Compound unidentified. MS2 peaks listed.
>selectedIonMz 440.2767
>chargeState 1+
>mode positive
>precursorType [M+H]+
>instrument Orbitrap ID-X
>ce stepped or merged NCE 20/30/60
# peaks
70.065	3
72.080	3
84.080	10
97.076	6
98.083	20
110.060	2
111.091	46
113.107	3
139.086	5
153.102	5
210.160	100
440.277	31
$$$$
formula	C23H33N7O2
smiles	O=C(CN1CCN(Cc2nc(-c3ccc(N4CCCCC4)nc3)no2)CC1)N1CCCC1
